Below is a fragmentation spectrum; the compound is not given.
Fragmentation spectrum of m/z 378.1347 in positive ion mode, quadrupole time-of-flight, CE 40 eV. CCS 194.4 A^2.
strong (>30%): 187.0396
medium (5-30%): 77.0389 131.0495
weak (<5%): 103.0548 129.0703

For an [M+H]+ ion, the uncharged species has mass 378.1347 - 1.0073 = 377.1274 Da.
10 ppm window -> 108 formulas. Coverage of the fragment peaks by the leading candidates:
C19H20FNO6 -0.1 ppm, 100%
C15H19N7O3S +1.1 ppm, 100%
C15H17ClFN9 -1.4 ppm, 100%
C13H21F2N7S2 +1.7 ppm, 100%
C22H19NO5 +2.9 ppm, 100%
Tied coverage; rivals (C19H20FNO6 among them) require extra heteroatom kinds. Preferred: C22H19NO5, +2.9 ppm, RDBE 14.
Annotated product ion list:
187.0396 C11H7O3+, loss of C11H13NO2
131.0495 C9H7O+, loss of C13H13NO4
129.0703 C10H9+, loss of C12H11NO5
103.0548 C8H7+, loss of C14H13NO5
77.0389 C6H5+, loss of C16H15NO5; phenyl
Observed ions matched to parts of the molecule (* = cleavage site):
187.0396 *C(=O)c1ccc(Oc2ccccc2)o1
103.0548 *CC(*)c1ccccc1
In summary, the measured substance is O=C(O)C1CN(C(=O)c2ccc(Oc3ccccc3)o2)CC1c1ccccc1, of composition C22H19NO5.
